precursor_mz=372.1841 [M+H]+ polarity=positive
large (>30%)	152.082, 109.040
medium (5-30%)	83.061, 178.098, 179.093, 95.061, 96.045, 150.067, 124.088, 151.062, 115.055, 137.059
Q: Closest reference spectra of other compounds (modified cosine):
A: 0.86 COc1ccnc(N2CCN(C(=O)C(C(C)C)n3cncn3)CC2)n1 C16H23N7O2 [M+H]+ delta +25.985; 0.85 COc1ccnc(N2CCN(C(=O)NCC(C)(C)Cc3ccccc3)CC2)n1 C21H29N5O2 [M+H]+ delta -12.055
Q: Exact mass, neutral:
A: 371.1758
Q: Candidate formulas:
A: C21H26ClN3O (+1.0 ppm), C19H22FN5O2 (+2.9 ppm), C19H30FNOS2 (+4.1 ppm), C17H32Cl2FNO2 (-7.0 ppm), C14H25N7O3S (+7.7 ppm); 56 CHNOPSFCl formulas within 10 ppm
Q: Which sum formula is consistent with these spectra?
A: C19H22FN5O2
Q: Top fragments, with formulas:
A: 179.093 C8H11N4O+; 178.098 C9H12N3O+; 152.082 C7H10N3O+; 115.055 C9H7+; 96.045 C5H6NO+; 95.061 C5H7N2+; 83.061 C4H7N2+
Q: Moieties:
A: methoxy, urea, benzene ring, piperazine, pyrimidine, aryl fluoride
Q: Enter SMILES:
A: COc1ccnc(N2CCN(C(=O)NC3CC3c3ccc(F)cc3)CC2)n1
Q: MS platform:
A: Bruker timsTOF Pro 2
Q: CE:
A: 60 eV
Q: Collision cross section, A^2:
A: 181.2
